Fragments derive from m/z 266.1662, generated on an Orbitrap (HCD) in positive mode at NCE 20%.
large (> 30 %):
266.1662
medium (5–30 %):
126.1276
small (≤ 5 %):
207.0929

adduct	[M+H]+
formula	C14H20FN3O
fragments	126.1276 C8H16N+
groups	amide, tertiary amine, pyridine, piperidine, aryl fluoride
smiles	CC(C)N1CCC(NC(=O)c2ccc(F)cn2)CC1
